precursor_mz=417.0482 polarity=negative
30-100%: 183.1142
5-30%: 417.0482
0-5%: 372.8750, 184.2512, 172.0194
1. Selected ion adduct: [M+HCOO]-
2. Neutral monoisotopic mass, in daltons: 372.0507
3. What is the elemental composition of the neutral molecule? C15H21BrN2O2S
4. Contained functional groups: alcohol, urea, thiophene, aryl bromide
5. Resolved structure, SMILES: O=C(NCCc1sccc1Br)NC1C2CCC(C2)C1CO
6. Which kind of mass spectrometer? Bruker timsTOF Pro 2
7. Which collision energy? 20/40/60 eV combined
8. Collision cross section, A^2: 190.7
